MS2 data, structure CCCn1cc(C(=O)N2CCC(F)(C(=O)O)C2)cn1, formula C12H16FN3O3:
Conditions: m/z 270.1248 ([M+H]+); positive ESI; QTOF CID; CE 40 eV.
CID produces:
strong (>30%): 95.025 137.071
